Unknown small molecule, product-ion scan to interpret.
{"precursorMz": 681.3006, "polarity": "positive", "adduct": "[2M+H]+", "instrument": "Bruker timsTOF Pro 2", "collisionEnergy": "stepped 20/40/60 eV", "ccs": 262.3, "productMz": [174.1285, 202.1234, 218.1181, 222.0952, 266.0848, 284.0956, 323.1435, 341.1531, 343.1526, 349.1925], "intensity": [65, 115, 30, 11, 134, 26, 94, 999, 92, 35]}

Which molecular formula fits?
C16H24N2O4S
Propose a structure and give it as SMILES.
CC(O)CNS(=O)(=O)c1ccc(C(=O)N2CCCCCC2)cc1
